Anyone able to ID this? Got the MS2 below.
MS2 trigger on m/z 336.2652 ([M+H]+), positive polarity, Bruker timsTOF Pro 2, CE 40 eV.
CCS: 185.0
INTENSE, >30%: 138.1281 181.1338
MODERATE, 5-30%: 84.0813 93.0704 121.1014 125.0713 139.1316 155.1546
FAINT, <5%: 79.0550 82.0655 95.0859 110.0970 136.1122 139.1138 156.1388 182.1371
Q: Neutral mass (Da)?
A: 335.2573
Q: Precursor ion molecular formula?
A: C19H34N3O2+
Q: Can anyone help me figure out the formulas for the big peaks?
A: 181.1338 C10H17N2O+; 156.1388 C9H18NO+; 155.1546 C9H19N2+; 138.1281 C9H16N+; 125.0713 C6H9N2O+; 121.1014 C9H13+; 93.0704 C7H9+; 84.0813 C5H10N+
Q: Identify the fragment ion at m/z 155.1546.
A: C9H19N2+
Q: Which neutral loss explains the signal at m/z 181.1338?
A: C9H17NO
Q: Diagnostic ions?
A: 84.0813 = tetrahydropyridinium (piperidine type)
Q: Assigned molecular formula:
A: C19H33N3O2
Q: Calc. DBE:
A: 5
Q: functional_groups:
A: tertiary amine; urea; piperidine
Q: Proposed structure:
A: C=C(C)CN1CCC(NC(=O)NC2CCOC23CCCCC3)CC1
